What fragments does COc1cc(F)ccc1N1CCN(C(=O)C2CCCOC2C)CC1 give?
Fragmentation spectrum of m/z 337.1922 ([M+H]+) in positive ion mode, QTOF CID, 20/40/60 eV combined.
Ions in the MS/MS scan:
tall:
211.125 [C11H16FN2O+]; 337.193 [C18H26FN2O3+]
medium:
99.081 [C6H11O+]; 138.036 [C7H5FNO+]; 168.083 [C9H11FNO+]; 237.104 [C12H14FN2O2+]
short:
139.045 [C7H6FNO+]; 152.051 [C8H7FNO+]
CCS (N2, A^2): 180.4
